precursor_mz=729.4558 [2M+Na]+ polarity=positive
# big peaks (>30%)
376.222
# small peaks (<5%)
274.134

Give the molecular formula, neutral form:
C19H27N7
State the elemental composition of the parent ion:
C38H54N14Na+
Major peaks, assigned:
376.222 C19H27N7Na+
Structure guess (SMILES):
c1c(CN2CC(c3nc(C4CC4)n[nH]3)C(C3CC3)C2)nnn1C1CCC1
MS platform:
Bruker timsTOF Pro 2
CE:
40 eV
Collision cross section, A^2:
266.1
